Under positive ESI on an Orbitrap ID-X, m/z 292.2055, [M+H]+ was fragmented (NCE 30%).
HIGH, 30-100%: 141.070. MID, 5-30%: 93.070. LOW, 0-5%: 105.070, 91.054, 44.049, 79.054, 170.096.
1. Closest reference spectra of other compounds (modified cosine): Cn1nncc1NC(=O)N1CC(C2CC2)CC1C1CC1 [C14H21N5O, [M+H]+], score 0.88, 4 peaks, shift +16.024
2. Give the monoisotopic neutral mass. 291.1987
3. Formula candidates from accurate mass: C11H23F2N7 (-0.3 ppm), C13H29N3O2S (+0.6 ppm), C21H25N (-1.6 ppm)
4. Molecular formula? C21H25N
5. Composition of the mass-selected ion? C21H26N+
6. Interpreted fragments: 141.070 C11H9+, 93.070 C7H9+
7. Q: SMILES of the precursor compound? CN(CC=CC#CC(C)(C)C)Cc1cccc2ccccc12
8. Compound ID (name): terbinafine
